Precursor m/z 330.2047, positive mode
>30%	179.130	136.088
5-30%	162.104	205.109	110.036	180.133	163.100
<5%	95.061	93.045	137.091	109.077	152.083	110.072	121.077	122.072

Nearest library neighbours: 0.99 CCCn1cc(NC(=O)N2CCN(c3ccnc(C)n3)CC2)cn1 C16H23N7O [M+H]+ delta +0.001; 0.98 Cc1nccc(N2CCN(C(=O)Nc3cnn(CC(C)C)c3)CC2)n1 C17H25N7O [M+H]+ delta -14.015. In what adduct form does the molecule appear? [M+H]+. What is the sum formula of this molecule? C16H23N7O. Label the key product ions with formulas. 179.130 C9H15N4+, 162.104 C9H12N3+, 136.088 C7H10N3+. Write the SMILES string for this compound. Cc1nccc(N2CCN(C(=O)Nc3cnn(C(C)C)c3)CC2)n1. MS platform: Bruker timsTOF Pro 2. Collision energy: 40 eV. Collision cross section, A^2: 178.8.
